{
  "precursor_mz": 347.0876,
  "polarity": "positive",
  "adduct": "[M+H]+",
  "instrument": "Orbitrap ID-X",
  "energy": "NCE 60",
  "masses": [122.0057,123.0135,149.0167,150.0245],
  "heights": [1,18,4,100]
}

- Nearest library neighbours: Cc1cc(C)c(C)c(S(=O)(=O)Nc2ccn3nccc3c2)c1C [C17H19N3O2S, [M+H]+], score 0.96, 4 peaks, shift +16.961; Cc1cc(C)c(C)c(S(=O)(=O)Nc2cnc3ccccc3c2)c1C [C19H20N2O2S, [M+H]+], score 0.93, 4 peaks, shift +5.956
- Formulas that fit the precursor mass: C14H22ClF3S2 (-0.1 ppm), C17H18N2O2S2 (-1.9 ppm), C13H18ClF3O5 (+2.4 ppm), C7H11ClF4N10 (+3.0 ppm), C17H10N6O3 (-3.2 ppm); 56 CHNOPSFCl formulas within 5 ppm
- Anyone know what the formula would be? C17H18N2O2S2
- What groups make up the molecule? aniline nitrogen, sulfonamide, benzene ring, thiazole
- Tentative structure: Cc1cc(C)c(C)c(S(=O)(=O)Nc2ccc3ncsc3c2)c1C
